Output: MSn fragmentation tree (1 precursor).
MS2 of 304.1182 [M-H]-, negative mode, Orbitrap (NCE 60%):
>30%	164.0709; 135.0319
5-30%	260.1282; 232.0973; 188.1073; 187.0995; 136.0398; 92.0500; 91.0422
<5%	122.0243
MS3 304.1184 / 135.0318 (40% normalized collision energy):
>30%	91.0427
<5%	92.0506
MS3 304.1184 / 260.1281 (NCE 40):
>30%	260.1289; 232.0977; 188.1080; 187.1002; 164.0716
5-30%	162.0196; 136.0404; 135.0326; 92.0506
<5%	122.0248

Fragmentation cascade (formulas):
C16H18NO5-, minus C9H13O3 gives C7H5NO2-
C16H18NO5-, minus CO2 gives C15H18NO3-
Question: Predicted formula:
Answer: C16H19NO5
Question: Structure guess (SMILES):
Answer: CCOC(=O)c1ccc(NC(=O)C2CCC(C(=O)O)C2)cc1
